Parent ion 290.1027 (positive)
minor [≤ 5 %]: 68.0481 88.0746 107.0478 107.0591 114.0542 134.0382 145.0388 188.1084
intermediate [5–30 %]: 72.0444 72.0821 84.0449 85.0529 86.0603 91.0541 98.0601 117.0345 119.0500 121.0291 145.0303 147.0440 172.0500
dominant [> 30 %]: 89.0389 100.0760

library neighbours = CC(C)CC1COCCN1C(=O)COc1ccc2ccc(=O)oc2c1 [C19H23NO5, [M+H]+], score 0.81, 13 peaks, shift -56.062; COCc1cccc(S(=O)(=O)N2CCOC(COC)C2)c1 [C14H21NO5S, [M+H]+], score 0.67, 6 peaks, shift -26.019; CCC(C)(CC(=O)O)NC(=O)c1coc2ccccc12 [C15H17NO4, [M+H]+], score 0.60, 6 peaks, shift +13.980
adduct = [M+H]+
neutral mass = 289.0950
formula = C15H15NO5
fragments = 147.0440 C9H7O2+; 145.0303 C9H5O2+; 100.0760 C5H10NO+; 86.0603 C4H8NO+; 72.0444 C3H6NO+
smiles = c1cc(OCC(=O)N2CCOCC2)cc2oc(=O)ccc12
instrument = Bruker timsTOF Pro 2
collision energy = 60 eV
ccs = 170.9
